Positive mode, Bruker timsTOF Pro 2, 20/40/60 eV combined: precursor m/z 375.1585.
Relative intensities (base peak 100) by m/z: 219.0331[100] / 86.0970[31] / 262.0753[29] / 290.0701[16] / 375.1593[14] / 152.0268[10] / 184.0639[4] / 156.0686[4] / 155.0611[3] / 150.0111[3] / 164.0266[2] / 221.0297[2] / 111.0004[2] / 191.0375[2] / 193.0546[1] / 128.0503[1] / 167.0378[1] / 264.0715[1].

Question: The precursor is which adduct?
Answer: [M+H]+
Question: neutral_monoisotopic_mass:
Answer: 374.1510
Question: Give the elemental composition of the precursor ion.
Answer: C19H24ClN4O2+
Question: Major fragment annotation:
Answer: 262.0753 C13H13ClN3O+; 219.0331 C11H8ClN2O+; 86.0970 C5H12N+
Question: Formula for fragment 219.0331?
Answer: C11H8ClN2O+
Question: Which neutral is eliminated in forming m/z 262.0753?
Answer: C6H11NO
Question: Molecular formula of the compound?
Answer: C19H23ClN4O2
Question: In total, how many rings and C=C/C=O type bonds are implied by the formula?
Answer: 10
Question: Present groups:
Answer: amide, benzene ring, piperidine, pyrazole, aryl chloride
Question: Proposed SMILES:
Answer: Cc1c(C(=O)NC(C)C(=O)N2CCCCC2)cnn1-c1ccccc1Cl
Question: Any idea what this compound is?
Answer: 1-(2-chlorophenyl)-5-methyl-N-[1-oxo-1-(piperidin-1-yl)propan-2-yl]-1H-pyrazole-4-carboxamide
